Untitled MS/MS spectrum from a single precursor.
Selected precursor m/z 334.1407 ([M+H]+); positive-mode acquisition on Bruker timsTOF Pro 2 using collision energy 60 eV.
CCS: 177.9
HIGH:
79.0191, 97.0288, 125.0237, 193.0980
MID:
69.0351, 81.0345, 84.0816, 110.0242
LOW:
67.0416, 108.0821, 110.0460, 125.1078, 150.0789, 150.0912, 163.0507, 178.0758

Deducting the [M+H]+ adduct from the precursor gives 334.1407 - 1.0073 = 333.1334 Da.
With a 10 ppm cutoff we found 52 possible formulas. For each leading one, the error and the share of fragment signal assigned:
C16H19N3O5 +2.9 ppm, 100%
C14H16FN7O2 -4.6 ppm, 100%
C10H20N7O4P +6.0 ppm, 100%
C15H20N5O2P -6.1 ppm, 100%
Equal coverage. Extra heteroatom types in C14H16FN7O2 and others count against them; C16H19N3O5 stands (+2.9 ppm, RDBE 9).
Main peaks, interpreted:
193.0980 C10H13N2O2+, loss of C6H7NO3
125.0237 C6H5O3+, loss of C10H15N3O2
110.0242 C5H4NO2+, loss of C11H16N2O3
97.0288 C5H5O2+, loss of C11H15N3O3
81.0345 C5H5O+, loss of C11H15N3O4
79.0191 C5H3O+, loss of C11H17N3O4
69.0351 C4H5O+, loss of C12H15N3O4
Observed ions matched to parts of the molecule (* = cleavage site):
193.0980 *C(=O)c1c(C)nc(C(C)(C)C)[nH]c1=O
125.0237 *Cc1ccc(C(=O)O)o1
97.0288 *C(=O)c1ccc(*)o1
81.0345 *Cc1ccc(*)o1
These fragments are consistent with 5-{[(2-tert-butyl-4-methyl-6-oxo-1,6-dihydropyrimidin-5-yl)formamido]methyl}furan-2-carboxylic acid, C16H19N3O5 (Cc1nc(C(C)(C)C)[nH]c(=O)c1C(=O)NCc1ccc(C(=O)O)o1).
